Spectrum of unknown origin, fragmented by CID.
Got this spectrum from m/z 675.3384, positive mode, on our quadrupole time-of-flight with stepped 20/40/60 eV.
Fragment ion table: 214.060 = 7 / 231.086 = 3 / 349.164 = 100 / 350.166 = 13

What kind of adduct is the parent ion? [2M+Na]+. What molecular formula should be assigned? C18H22N4O2. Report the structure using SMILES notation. CN(C)C(=O)c1cc(NC(=O)NC(C)(C)c2ccccc2)ccn1.
